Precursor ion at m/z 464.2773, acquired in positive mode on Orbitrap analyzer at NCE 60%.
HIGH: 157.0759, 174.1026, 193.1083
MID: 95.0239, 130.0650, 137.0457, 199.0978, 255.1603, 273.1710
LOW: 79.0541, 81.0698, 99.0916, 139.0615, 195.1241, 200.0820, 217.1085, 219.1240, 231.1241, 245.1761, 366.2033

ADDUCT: [M+H]+
NEUTRAL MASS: 463.2696
FRAGMENTS: 193.1083 C9H13N4O+; 174.1026 C10H12N3+; 157.0759 C10H9N2+
FORMULA: C25H33N7O2
SMILES: C1(Nc2nc(NCCCC)ncc2C(=O)NCc2ccc(-n3ccnc3)cc2)CCC(O)CC1
